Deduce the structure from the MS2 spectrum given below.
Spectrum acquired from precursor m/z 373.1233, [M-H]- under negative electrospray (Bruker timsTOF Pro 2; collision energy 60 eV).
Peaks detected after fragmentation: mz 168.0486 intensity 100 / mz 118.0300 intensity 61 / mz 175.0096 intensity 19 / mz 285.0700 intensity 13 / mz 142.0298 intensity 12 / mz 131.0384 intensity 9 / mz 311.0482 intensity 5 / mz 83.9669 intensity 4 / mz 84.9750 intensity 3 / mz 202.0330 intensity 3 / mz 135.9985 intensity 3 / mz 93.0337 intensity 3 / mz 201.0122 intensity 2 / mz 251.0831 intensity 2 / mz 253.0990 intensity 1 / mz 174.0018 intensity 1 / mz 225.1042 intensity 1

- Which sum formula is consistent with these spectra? C19H22N2O4S
- Give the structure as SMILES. CC(C)Oc1ccc(-c2nc(C(=O)N3CCCCC3C(=O)O)cs2)cc1
